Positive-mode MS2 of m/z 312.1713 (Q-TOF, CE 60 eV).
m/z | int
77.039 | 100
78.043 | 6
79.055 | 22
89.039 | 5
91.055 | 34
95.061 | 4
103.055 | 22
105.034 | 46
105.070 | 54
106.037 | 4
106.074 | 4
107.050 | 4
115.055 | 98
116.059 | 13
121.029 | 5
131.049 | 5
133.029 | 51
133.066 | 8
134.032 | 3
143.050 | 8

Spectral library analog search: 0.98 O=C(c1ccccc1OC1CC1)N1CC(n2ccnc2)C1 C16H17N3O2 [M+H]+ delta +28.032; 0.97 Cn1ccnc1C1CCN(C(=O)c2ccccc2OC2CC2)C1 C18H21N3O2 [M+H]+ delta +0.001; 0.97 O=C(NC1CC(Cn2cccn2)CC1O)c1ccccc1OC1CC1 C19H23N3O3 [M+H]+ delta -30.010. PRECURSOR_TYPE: [M+H]+. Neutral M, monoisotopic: 311.1634. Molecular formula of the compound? C18H21N3O2. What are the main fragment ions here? 133.029 C8H5O2+; 115.055 C9H7+; 105.070 C8H9+; 105.034 C7H5O+; 103.055 C8H7+; 91.055 C7H7+; 79.055 C6H7+; 77.039 C6H5+. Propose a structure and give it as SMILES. O=C(c1ccccc1OC1CC1)N1CCCC(c2ncc[nH]2)C1.
